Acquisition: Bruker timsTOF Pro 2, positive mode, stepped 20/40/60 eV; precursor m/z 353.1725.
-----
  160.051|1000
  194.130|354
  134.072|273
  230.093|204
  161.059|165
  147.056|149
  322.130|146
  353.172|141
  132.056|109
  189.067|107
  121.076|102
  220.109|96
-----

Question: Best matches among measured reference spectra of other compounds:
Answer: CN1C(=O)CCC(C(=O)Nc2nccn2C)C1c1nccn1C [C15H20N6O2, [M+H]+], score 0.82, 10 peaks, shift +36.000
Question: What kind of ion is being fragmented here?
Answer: [M+H]+
Question: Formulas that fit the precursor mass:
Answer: C18H20N6O2 (+1.3 ppm), C14H25F5O4 (-5.9 ppm), C15H30ClN2O3P (-8.6 ppm); 58 CHNOPSFCl formulas within 10 ppm
Question: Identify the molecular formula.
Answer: C18H20N6O2
Question: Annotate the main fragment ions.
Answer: 194.130 C10H16N3O+; 160.051 C8H6N3O+; 134.072 C7H8N3+
Question: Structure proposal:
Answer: C1(=O)CCC(C(=O)Nc2nc3ccccc3[nH]2)C(c2ccnn2C)N1C
